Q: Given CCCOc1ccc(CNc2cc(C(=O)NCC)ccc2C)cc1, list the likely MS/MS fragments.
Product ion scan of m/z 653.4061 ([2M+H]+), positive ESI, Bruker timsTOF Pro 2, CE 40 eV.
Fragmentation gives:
{107.049, 26} [C7H7O+]  {120.081, 4} [C8H10N+]  {149.097, 90} [C10H13O+]  {191.119, 58} [C11H15N2O+]  {282.149, 5} [C18H20NO2+]  {325.189, 2} [C20H25N2O2+]  {327.207, 100} [C20H27N2O2+]
Ion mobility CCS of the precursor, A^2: 262.5
